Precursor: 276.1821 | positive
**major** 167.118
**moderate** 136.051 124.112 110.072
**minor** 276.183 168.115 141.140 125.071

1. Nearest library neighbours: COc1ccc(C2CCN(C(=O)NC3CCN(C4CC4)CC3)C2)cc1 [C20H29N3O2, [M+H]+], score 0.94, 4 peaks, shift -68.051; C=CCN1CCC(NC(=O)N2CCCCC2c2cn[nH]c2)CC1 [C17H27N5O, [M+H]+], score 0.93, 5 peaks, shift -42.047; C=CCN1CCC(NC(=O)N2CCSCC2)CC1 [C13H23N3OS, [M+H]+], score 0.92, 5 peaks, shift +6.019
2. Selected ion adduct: [M+H]+
3. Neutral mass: 275.1746
4. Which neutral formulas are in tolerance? C14H21N5O (+0.8 ppm), C13H25NO5 (+5.6 ppm), C13H26ClN3O (-5.9 ppm); 7 CHNOPSFCl formulas within 10 ppm
5. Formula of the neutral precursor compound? C14H21N5O
6. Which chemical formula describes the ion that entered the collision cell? C14H22N5O+
7. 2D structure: C=CCN1CCC(NC(=O)Nc2ccnc(C)n2)CC1
8. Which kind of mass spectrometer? Bruker timsTOF Pro 2
9. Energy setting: 20 eV
10. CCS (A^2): 262.3
